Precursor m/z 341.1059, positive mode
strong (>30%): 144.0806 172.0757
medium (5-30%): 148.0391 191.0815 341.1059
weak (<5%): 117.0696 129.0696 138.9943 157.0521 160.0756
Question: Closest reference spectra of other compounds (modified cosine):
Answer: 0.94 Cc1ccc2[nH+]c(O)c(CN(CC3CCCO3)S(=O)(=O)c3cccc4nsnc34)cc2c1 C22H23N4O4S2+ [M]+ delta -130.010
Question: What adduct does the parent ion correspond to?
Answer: [M+H]+
Question: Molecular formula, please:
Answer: C19H17ClN2O2
Question: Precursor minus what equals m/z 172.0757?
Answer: C8H8ClNO
Question: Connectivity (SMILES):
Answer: Cc1ccc2cc(CN(C)C(=O)c3cccc(Cl)c3)c(=O)[nH]c2c1
Question: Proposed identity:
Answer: 3-chloro-N-[(2-hydroxy-7-methyl-3-quinolinyl)methyl]-N-methylbenzamide
Question: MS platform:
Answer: Orbitrap ID-X
Question: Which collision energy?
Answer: NCE 20/30/60 merged
